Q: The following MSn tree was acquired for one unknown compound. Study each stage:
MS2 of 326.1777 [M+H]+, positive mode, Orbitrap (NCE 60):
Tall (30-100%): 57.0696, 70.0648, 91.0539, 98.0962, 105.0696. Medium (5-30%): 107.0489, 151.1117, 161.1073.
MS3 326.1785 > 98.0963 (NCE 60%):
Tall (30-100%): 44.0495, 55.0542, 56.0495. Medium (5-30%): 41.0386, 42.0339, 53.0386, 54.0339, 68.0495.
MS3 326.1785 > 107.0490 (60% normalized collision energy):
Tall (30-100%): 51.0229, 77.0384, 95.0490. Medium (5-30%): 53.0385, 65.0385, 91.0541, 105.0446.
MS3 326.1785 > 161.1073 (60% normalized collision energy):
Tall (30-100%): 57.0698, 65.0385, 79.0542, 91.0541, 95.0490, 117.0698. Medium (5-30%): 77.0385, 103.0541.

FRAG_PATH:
C17H28NO3S+ -(C11H16O3S)-> C6H12N+
C17H28NO3S+ -(C10H21NO2S)-> C7H7O+
FORMULA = C17H27NO3S
SMILES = C1CCCN(S(=O)(=O)c2ccc(OC)c(C(C)(C)C)c2)CC1
